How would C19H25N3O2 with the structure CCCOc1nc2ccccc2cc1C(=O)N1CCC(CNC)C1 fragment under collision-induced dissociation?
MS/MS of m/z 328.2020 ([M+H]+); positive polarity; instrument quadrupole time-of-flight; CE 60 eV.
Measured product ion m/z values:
- 116.0505 (100),
- 128.0504 (99),
- 172.0403 (85),
- 174.0559 (48),
- 101.0393 (14),
- 156.0455 (14),
- 89.0390 (12),
- 167.0742 (6),
- 144.0453 (6),
- 168.0810 (4),
- 158.0612 (3),
- 130.0663 (3)
